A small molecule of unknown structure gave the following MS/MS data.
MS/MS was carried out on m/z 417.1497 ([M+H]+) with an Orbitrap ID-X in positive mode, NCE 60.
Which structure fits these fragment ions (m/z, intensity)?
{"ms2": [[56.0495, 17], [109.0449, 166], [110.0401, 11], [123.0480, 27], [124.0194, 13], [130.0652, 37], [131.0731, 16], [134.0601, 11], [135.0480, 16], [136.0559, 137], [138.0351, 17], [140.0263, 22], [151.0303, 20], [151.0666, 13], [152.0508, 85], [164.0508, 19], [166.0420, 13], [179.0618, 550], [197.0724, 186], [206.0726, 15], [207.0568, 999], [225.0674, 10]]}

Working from [M+H]+: M = 417.1497 - 1.0073 = 416.1424 Da.
At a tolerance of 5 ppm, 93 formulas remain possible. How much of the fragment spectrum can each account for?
C17H23F2N4O4P -0.2 ppm, 100%
C16H19F3N6O4 +1.0 ppm, 100%
C21H22ClFN4O2 +2.1 ppm, 100%
C21H22ClFN4O2 and C16H19F3N6O4 explain the fragments about equally well. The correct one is C21H22ClFN4O2 (+2.1 ppm, RDBE 12).
Given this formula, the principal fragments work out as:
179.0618 C9H8FN2O+, loss of C12H15ClN2O
152.0508 C8H7FNO+, loss of C13H16ClN3O
136.0559 C8H7FN+, loss of C13H16ClN3O2
130.0652 C9H8N+, loss of C12H15ClFN3O2
109.0449 C7H6F+, loss of C14H17ClN4O2; fluorobenzyl
Cleavage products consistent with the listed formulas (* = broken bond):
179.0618 *c1cc(N2CCNC2=O)ccc1F
Structure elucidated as c1(N2CCCN(C(=O)c3cc(N4CCNC4=O)ccc3F)CC2)ccccc1Cl; its formula is C21H22ClFN4O2.
